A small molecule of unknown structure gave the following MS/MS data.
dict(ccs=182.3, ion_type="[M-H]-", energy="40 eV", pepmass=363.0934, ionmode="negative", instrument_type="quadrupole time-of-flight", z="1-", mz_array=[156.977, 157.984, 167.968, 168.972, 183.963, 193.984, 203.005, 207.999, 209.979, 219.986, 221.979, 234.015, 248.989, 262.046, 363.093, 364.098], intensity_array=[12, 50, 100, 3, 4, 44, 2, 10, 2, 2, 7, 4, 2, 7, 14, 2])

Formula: C18H21ClN2O2S
Structure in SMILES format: O=C1Nc2cc(Cl)ccc2SC1CC(=O)N(C1CCCC1)C1CC1
